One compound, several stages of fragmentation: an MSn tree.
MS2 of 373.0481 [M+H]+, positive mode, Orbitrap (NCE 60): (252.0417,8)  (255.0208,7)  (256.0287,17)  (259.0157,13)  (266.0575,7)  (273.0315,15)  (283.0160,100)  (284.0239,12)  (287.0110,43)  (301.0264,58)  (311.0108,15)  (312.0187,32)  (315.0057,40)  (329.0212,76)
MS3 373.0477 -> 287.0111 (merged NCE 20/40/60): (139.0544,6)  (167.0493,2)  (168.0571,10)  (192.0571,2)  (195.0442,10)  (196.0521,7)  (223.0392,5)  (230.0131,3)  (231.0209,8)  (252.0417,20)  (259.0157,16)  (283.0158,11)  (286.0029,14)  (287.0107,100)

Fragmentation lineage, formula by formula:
C19H14ClO6+ -(C4H6O2)-> C15H8ClO4+
- Elemental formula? C19H13ClO6
- State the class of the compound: Benzopyrans / 1-benzopyrans
- Write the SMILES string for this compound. c1(=O)c2c(OC)c(Cl)ccc2oc2cc3c(c(OC)c12)C1C=COC1O3
- What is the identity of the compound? Austocystin A
